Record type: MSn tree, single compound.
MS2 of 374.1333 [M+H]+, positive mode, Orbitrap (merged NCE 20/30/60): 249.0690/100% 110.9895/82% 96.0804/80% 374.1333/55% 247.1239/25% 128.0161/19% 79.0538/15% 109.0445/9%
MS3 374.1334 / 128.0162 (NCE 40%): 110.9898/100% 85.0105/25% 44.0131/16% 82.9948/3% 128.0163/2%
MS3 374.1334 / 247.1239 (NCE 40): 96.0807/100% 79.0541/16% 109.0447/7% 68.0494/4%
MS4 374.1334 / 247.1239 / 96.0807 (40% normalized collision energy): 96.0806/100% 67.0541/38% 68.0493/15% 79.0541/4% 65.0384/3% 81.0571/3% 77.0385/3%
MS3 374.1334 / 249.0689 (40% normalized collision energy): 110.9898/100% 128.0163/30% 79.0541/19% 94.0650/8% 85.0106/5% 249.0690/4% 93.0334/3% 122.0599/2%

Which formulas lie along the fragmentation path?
C19H21FN3O2S+, minus C14H15FN2O gives C5H6NOS+
C19H21FN3O2S+, minus C5H5NOS gives C14H16FN2O+, minus C8H6FNO gives C6H10N+
C19H21FN3O2S+, minus C7H8FN gives C12H13N2O2S+
Top-ranked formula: C19H20FN3O2S. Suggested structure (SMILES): O=C(NC1CC2CC1N(C(=O)NCc1cccc(F)c1)C2)c1cccs1. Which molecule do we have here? N-[(3-FLUOROPHENYL)METHYL]-6-(THIOPHENE-2-AMIDO)-2-AZABICYCLO[2.2.1]HEPTANE-2-CARBOXAMIDE.
